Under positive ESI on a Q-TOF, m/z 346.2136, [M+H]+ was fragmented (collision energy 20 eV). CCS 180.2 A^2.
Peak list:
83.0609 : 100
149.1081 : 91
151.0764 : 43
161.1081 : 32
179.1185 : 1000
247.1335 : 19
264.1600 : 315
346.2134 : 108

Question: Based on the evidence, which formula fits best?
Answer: C19H27N3O3
Question: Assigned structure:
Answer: COc1cc(CNC(c2nccn2C)C2CCOCC2)cc(OC)c1
